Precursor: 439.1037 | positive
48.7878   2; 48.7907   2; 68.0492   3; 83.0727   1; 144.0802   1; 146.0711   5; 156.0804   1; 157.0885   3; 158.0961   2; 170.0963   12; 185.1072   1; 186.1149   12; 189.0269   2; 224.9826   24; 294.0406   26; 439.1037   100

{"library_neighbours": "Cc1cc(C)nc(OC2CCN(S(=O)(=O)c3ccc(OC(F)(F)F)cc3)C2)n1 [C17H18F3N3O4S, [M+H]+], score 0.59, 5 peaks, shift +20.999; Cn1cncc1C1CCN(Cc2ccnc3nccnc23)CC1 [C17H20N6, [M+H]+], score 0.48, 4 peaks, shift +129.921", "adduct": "[M+H]+", "formula": "C19H17F3N4O3S", "precursor_ion": "C19H18F3N4O3S+", "fragments": "294.0406 C11H11F3NO3S+; 224.9826 C7H4F3O3S+; 146.0711 C8H8N3+", "smiles": "O=S(=O)(c1ccc(OC(F)(F)F)cc1)N1CCC(n2cc(-c3ccccc3)nn2)C1", "instrument": "Orbitrap ID-X", "collision_energy": "20% (normalized)"}
